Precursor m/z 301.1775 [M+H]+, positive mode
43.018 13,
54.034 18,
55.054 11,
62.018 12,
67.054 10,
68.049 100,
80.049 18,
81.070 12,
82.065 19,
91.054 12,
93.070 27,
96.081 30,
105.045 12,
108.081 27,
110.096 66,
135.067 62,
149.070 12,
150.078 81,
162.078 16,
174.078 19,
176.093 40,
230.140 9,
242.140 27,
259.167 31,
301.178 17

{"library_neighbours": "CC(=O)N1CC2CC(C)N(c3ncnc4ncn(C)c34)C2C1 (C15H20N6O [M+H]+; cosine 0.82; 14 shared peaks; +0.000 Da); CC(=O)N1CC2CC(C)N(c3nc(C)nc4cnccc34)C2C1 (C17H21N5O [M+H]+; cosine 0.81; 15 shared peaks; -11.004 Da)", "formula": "C15H20N6O", "precursor_ion": "C15H21N6O+", "rdbe": "9", "smiles": "CC(=O)N1CC2CC(C)N(c3ccc4nnc(C)n4n3)C2C1", "instrument": "Orbitrap ID-X", "collision_energy": "NCE 60%"}
